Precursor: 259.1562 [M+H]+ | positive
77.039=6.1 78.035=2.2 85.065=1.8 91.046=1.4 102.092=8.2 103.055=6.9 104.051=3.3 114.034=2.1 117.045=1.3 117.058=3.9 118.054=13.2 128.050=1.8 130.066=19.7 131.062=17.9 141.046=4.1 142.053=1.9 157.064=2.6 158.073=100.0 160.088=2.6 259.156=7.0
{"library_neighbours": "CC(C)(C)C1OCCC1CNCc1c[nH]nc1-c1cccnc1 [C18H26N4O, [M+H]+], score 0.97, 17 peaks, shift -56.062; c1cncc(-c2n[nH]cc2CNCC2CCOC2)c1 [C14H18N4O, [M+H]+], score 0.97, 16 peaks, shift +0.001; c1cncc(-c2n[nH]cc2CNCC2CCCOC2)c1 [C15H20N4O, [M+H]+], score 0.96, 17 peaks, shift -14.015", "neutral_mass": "258.1481", "candidate_formulas": "C11H19FN4O2 (-1.1 ppm), C14H18N4O (+3.3 ppm), C9H18F4N4 (+8.4 ppm); 11 CHNOPSFCl formulas within 10 ppm", "formula": "C14H18N4O", "precursor_ion": "C14H19N4O+", "fragments": "158.073 C9H8N3+; 141.046 C9H5N2+; 131.062 C8H7N2+; 118.054 C7H6N2+; 102.092 C5H12NO+", "name": "N-{[3-(pyridin-3-yl)-1H-pyrazol-4-yl]methyl}oxan-3-amine", "smiles": "C(NC1CCCOC1)c1c[nH]nc1-c1cccnc1", "instrument": "Bruker timsTOF Pro 2", "collision_energy": "stepped 20/40/60 eV", "ccs": "157.6"}
